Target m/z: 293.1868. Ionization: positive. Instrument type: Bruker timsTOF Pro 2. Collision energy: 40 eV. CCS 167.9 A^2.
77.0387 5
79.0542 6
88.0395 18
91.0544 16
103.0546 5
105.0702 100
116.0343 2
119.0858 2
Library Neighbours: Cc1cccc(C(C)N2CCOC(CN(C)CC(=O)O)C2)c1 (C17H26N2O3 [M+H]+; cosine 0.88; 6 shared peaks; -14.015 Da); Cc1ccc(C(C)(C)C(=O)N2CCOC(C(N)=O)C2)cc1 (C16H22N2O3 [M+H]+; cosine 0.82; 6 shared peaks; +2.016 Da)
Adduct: [M+H]+
Formula: C16H24N2O3
Fragments: 105.0702 C8H9+; 103.0546 C8H7+; 88.0395 C3H6NO2+; 79.0542 C6H7+; 77.0387 C6H5+
Smiles: C(=O)(NCC(=O)NC(CC)C(C)(C)c1ccccc1)OC
Name: methyl N-{[(2-methyl-2-phenylpentan-3-yl)carbamoyl]methyl}carbamate
